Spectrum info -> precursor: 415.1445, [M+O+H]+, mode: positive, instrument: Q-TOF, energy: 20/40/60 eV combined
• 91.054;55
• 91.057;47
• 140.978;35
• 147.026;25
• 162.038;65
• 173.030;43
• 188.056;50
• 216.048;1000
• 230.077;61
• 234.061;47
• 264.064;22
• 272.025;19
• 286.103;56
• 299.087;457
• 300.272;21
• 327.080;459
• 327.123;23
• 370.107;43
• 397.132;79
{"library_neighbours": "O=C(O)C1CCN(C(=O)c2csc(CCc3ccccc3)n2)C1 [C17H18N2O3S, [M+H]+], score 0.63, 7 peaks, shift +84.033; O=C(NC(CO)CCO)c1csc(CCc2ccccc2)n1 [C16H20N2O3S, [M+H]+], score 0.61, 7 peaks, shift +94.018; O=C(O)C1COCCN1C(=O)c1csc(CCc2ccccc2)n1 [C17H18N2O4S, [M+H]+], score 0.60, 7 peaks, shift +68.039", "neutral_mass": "398.1413", "formula": "C20H22N4O3S", "fragments": "397.132 C20H21N4O3S+, 299.087 C16H15N2O2S+, 216.048 C12H10NOS+, 91.054 C7H7+", "diagnostic_ions": "91.054 = benzyl/tropylium", "smiles": "CCc1nnc(C2CC(O)CN2C(=O)c2csc(CCc3ccccc3)n2)o1"}
